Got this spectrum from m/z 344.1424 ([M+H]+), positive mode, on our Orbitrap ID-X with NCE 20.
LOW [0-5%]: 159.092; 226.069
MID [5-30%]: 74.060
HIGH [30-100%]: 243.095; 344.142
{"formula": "C18H21N3O2S", "smiles": "Cc1ccc(C2=NN(C(=O)CNCCO)C(c3cccs3)C2)cc1"}
